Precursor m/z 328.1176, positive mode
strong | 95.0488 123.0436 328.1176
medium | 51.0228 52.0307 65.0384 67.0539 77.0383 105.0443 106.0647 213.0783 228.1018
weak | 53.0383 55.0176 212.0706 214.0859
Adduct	[M+H]+
Neutral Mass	327.1107
Formula	C18H17NO5
Fragments	123.0436 C7H7O2+, 106.0647 C7H8N+, 95.0488 C6H7O+, 77.0383 C6H5+, 67.0539 C5H7+, 65.0384 C5H5+, 52.0307 C4H4+, 51.0228 C4H3+
Smiles	COc1ccccc1Oc1ccc(N2CC(C(=O)O)CC2=O)cc1
Instrument	Orbitrap ID-X, MSn scans merged into one pseudo-MS2
Collision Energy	merged NCE 15/20/40/60
